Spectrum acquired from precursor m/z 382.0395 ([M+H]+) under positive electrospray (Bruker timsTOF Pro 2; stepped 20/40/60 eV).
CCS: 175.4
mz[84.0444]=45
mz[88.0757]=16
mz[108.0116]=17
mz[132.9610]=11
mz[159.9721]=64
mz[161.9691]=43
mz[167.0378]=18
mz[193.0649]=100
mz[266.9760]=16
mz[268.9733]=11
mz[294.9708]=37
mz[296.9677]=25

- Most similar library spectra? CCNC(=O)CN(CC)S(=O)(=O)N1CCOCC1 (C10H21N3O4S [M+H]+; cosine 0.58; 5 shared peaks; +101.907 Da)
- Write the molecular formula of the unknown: C13H17Cl2N3O4S
- Precursor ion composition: C13H18Cl2N3O4S+
- Main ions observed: 294.9708 C9H9Cl2N2O3S+; 266.9760 C8H9Cl2N2O2S+; 193.0649 C6H13N2O3S+; 159.9721 C6H4Cl2N+; 108.0116 C2H6NO2S+; 88.0757 C4H10NO+; 84.0444 C4H6NO+
- Connectivity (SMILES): CN(CC(=O)Nc1c(Cl)cccc1Cl)S(=O)(=O)N1CCOCC1
